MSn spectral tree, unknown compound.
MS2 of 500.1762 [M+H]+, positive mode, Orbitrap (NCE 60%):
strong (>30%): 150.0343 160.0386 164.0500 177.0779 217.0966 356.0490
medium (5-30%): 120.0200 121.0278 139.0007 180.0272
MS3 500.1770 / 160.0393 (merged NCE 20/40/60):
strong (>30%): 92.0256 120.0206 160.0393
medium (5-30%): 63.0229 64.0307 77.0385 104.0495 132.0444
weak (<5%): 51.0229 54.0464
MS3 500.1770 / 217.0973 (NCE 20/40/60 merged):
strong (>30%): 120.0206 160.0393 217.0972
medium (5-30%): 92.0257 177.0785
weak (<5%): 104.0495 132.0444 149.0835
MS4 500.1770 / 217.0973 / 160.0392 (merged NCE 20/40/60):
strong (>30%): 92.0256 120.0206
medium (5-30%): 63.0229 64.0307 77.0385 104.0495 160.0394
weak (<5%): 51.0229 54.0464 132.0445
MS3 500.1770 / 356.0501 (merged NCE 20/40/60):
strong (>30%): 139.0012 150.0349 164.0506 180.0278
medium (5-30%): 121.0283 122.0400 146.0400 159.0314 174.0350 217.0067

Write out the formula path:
C24H27FN5O4S+, minus C15H21FN4O2S gives C9H6NO2+
C24H27FN5O4S+, minus C12H14FN3O2S gives C12H13N2O2+, minus C3H7N gives C9H6NO2+
C24H27FN5O4S+, minus C7H16N2O gives C17H11FN3O3S+
Assigned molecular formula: C24H26FN5O4S. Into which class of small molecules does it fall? Benzene and substituted derivatives / Anilides. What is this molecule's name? N-(2-FLUOROPHENYL)-5-[(4-{[3-(MORPHOLIN-4-YL)PROPYL]CARBAMOYL}PHENOXY)METHYL]-1,3,4-THIADIAZOLE-2-CARBOXAMIDE. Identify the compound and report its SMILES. O=C(NCCCN1CCOCC1)c1ccc(OCc2nnc(C(=O)Nc3ccccc3F)s2)cc1.
